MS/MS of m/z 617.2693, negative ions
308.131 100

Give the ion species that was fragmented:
[2M-H]-
So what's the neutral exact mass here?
309.1376
What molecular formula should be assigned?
C16H20FNO4
Which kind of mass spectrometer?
Bruker timsTOF Pro 2
CE:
20 eV
Collision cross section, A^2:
236.6
